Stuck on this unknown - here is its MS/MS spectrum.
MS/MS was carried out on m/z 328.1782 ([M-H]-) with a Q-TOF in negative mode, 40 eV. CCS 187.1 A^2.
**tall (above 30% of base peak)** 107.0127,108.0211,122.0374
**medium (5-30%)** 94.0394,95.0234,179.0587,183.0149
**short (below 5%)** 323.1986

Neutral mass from [M-H]-: 328.1782 + 1.0073 = 329.1855 Da.
Mass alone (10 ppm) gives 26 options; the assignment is C17H23N5O2, error +0.9 ppm, RDBE 9.
Major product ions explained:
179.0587 C7H7N4O2-, loss of C10H15N
122.0374 C5H4N3O-, loss of C12H18N2O
108.0211 C4H2N3O-, loss of C13H20N2O
95.0234 C4H3N2O-, loss of C13H19N3O
94.0394 C4H4N3-, loss of C13H18N2O2
Bond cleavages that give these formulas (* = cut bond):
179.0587 *C(=O)Nc1cnn(CC(=O)NC)c1
108.0211 *C(=O)Nc1cnn(*)c1
94.0394 *Cn1cc(N*)cn1
Annotation: CCN(C)C(C(=O)Nc1cnn(CC(=O)NC)c1)c1ccccc1, C17H23N5O2
